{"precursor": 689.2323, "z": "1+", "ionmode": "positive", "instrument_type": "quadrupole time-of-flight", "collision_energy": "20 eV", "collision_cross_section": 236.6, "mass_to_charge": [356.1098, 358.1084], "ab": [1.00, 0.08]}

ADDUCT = [2M+Na]+
NEUTRAL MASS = 333.1210
FORMULA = C15H21F2NO3S
